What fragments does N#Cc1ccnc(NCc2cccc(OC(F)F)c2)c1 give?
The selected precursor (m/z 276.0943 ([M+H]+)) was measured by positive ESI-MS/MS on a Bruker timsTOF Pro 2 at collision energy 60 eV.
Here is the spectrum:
MZ	Abund
77.039	0.58
79.055	0.18
83.030	0.69
89.039	0.07
103.030	0.06
107.050	1.00
109.046	0.62
127.055	0.03
132.056	0.02
157.047	0.09
164.049	0.03
179.061	0.03
206.072	0.07
207.078	0.04
